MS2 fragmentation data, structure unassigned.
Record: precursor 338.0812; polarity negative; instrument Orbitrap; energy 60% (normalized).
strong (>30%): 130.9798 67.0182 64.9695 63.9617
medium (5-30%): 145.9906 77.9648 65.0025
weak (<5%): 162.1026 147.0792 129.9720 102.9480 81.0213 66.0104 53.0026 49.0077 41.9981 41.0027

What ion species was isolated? [M-H]-
Q: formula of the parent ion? C14H16N3O5S-
Give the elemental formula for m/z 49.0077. C4H-
Based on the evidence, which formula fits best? C14H17N3O5S
Predicted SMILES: Cn1cc(C(=O)O)c(C2CCCN(S(=O)(=O)c3ccoc3)C2)n1
